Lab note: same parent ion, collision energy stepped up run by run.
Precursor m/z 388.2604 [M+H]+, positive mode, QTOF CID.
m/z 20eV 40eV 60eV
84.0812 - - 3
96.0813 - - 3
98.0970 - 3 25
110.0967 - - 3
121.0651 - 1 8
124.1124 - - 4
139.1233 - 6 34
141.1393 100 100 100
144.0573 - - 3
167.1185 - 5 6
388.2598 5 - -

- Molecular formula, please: C22H33N3O3
- Which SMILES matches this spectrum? COc1ccc(C2(CNC(=O)N3CCN4CCCCC4C3)CCOCC2)cc1
- Proper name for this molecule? N-{[4-(4-methoxyphenyl)oxan-4-yl]methyl}-octahydro-1H-pyrido[1,2-a]pyrazine-2-carboxamide
